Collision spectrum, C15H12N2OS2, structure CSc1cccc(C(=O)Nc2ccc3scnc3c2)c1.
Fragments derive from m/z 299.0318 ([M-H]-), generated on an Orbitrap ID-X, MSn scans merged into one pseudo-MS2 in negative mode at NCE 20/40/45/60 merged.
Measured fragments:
dominant [> 30 %] at m/z 108.004, 149.018, 174.997, 284.008, 299.032.
intermediate [5–30 %] at m/z 41.998, 57.976, 96.004, 115.030, 123.027, 123.999, 283.000.
